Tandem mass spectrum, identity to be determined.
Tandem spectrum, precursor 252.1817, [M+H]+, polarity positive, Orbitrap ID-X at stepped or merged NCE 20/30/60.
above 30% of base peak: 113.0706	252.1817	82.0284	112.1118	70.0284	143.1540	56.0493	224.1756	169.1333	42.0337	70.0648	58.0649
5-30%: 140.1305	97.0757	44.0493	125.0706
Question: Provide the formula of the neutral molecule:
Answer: C12H21N5O
Question: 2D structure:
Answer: CC(C)C1CN(C)CCN1C(=O)c1cnnn1C
